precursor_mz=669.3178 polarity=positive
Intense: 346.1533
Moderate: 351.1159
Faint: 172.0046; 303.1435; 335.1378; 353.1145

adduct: [2M+Na]+
formula: C19H21N3O2
fragments: 346.1533 C19H21N3NaO2+
instrument: Bruker timsTOF Pro 2
collision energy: stepped 20/40/60 eV
ccs: 252.2
